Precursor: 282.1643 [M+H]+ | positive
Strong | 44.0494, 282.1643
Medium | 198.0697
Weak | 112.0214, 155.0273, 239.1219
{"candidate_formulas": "C11H24FN3O2S (-1.1 ppm), C9H18F3N7 (-2.0 ppm), C14H23N3OS (+3.0 ppm); 7 CHNOPSFCl formulas within 5 ppm", "formula": "C14H23N3OS", "name": "Xanomeline", "smiles": "CCCCCCOc1nsnc1C1=CCCN(C)C1", "instrument": "Orbitrap ID-X", "collision_energy": "NCE 30%"}
